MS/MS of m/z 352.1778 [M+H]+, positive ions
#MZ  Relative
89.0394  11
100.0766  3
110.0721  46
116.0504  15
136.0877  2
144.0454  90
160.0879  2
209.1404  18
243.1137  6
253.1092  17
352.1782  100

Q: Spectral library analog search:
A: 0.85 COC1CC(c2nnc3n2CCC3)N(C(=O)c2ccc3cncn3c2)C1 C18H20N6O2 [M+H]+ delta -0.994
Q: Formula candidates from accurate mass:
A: C19H21N5O2 (+2.8 ppm), C15H29NO6S (-2.9 ppm), C17H31Cl2NO2 (-7.6 ppm), C24H21N3 (-8.6 ppm); 38 CHNOPSFCl formulas within 10 ppm
Q: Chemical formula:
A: C19H21N5O2
Q: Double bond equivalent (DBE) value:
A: 12
Q: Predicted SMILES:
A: COC1CC(c2nnc3n2CCC3)N(C(=O)c2cc3ccccc3[nH]2)C1
Q: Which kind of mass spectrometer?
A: Bruker timsTOF Pro 2
Q: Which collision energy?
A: 20/40/60 eV combined
Q: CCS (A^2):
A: 189.7
